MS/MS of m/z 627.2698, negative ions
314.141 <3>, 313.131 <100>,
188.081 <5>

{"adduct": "[2M-H]-", "formula": "C16H18N4O3", "precursor_ion": "C32H35N8O6-", "fragments": "313.131 C16H17N4O3-; 188.081 C10H10N3O-", "groups": "amide; pyridine; furan; pyrazole", "smiles": "c1ccc(CC(=O)NCc2c(C)nc3c(c2C)c(=O)[nH]n3C)o1", "instrument": "Bruker timsTOF Pro 2", "collision_energy": "20 eV", "ccs": "239.7"}
